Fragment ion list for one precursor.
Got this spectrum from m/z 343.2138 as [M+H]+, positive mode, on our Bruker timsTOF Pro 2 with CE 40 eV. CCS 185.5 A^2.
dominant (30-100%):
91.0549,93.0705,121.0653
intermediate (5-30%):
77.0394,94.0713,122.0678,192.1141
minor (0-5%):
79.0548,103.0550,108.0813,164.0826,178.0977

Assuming [M+H]+, what neutral mass results? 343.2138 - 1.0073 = 342.2065 Da.
Within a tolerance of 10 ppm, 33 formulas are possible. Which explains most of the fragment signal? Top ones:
C16H27FN4O3 -0.6 ppm, 94%
C19H26N4O2 +2.8 ppm, 94%
C14H27ClN8 +5.3 ppm, 94%
The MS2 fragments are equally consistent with C19H26N4O2 and with C14H27ClN8; C19H26N4O2 is the formula (+2.8 ppm, RDBE 9).
Formulas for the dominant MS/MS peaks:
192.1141 C10H14N3O+, loss of C9H13NO
178.0977 C9H12N3O+, loss of C10H15NO
121.0653 C8H9O+, loss of C11H18N4O
108.0813 C7H10N+, loss of C12H17N3O2
103.0550 C8H7+, loss of C11H20N4O2
93.0705 C7H9+, loss of C12H18N4O2
91.0549 C7H7+, loss of C12H20N4O2; benzyl/tropylium
79.0548 C6H7+, loss of C13H20N4O2
77.0394 C6H5+, loss of C13H22N4O2; phenyl
Parts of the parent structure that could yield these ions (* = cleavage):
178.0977 *C1CN(C)CCC1(*)c1nc(C)no1
121.0653 *Cc1ccc(CO)cc1
103.0550 *Cc1ccc(C*)cc1
79.0548 *c1ccc(*)cc1
It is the C19H26N4O2 compound drawn as Cc1noc(C23CCN(C)CC2CN(Cc2ccc(CO)cc2)C3)n1.
Note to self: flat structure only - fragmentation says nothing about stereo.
